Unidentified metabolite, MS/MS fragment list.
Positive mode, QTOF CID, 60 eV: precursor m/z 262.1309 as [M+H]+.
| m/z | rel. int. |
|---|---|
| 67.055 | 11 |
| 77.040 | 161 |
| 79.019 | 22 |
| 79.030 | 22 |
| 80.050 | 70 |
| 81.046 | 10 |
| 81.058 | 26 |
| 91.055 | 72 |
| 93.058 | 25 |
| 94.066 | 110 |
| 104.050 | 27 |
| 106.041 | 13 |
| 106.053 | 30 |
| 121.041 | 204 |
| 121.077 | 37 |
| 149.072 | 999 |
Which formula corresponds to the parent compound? C12H15N5O2. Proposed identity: N-[1-(1,2,4-oxadiazol-3-yl)ethyl]-4,5,6,7-tetrahydro-2H-indazole-3-carboxamide. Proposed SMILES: n1conc1C(C)NC(=O)c1[nH]nc2c1CCCC2.
